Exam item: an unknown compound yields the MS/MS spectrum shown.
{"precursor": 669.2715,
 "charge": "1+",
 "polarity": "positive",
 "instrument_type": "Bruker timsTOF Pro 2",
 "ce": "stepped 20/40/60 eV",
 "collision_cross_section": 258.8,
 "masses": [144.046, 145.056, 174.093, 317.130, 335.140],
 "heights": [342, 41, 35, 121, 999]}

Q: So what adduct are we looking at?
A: [2M+H]+
Q: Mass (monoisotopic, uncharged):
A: 334.1317
Q: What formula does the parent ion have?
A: C40H37N4O6+
Q: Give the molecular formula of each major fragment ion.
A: 335.140 C20H19N2O3+, 317.130 C20H17N2O2+, 174.093 C11H12NO+, 144.046 C9H6NO+
Q: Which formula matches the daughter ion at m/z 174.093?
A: C11H12NO+
Q: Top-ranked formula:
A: C20H18N2O3
Q: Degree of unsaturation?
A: 13
Q: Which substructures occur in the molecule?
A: carboxylic acid, amide, nitrile, benzene ring, pyrrolidine
Q: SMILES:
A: N#CCc1cccc(C(=O)N2CC(C(=O)O)C(c3ccccc3)C2)c1
